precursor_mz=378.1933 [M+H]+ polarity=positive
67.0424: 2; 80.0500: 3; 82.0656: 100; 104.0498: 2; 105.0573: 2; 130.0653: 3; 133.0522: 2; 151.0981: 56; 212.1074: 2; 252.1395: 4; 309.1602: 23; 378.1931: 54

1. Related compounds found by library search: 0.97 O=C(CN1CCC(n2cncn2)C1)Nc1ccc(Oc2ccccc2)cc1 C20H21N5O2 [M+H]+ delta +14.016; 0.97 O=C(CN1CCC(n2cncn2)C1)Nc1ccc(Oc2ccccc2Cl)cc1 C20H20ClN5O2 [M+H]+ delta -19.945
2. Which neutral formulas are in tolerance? C21H23N5O2 (+2.2 ppm), C13H24F5N5O2 (+2.7 ppm), C15H28ClN5O4 (+8.1 ppm), C13H24FN7O5 (+9.9 ppm); 60 CHNOPSFCl formulas within 10 ppm
3. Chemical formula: C21H23N5O2
4. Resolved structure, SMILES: Cc1cccc(Oc2ccc(NC(=O)CN3CCC(n4cncn4)C3)cc2)c1
5. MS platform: Bruker timsTOF Pro 2
6. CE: stepped 20/40/60 eV
7. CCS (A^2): 206.3
